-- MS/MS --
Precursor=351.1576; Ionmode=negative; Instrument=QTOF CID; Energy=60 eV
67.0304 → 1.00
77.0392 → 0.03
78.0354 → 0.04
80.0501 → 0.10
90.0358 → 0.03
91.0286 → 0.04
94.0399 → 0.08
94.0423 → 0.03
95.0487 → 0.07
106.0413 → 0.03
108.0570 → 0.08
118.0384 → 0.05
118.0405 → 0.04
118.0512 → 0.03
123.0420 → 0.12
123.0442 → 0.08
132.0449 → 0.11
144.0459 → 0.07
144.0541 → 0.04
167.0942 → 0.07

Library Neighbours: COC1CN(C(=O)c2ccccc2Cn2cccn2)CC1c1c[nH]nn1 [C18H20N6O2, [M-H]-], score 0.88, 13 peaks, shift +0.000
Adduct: [M+CH3COO]-
Formula: C15H20N2O4
Fragments: 132.0449 C8H6NO-, 80.0501 C5H6N-, 67.0304 C3H3N2-
Smiles: CC(NC(=O)N1CCOCC1)c1ccc2c(c1)OCCO2
